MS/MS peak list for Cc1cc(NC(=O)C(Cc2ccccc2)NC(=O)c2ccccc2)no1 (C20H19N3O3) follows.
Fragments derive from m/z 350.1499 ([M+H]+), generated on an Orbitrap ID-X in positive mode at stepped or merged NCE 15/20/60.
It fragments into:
	77.0384 (0.03) [C6H5+]
	95.0488 (0.10)
	99.0549 (0.07) [C4H7N2O+]
	105.0331 (1.00) [C7H5O+]
	224.1065 (0.79) [C15H14NO+]
	252.1014 (0.30) [C16H14NO2+]
